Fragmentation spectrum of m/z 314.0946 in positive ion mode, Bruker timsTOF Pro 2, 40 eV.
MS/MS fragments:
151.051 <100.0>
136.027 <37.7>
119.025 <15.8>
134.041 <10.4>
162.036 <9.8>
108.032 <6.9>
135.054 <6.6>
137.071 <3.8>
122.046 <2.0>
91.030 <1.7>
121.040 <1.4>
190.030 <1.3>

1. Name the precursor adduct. [M+H]+
2. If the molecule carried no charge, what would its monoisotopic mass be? 313.0863
3. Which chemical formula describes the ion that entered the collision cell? C16H13FN3O3+
4. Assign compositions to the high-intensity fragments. 162.036 C9H5FNO+; 136.027 C6H4N2O2+; 135.054 C7H7N2O+; 134.041 C8H5FN+
5. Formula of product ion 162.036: C9H5FNO+
6. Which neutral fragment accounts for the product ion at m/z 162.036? C7H8N2O2
7. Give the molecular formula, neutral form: C16H12FN3O3
8. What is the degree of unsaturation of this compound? 12
9. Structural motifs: amide, methoxy, benzene ring, pyridine, aryl fluoride
10. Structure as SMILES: COc1ccc(NC(=O)c2cc(-c3cccc(F)c3)no2)cn1
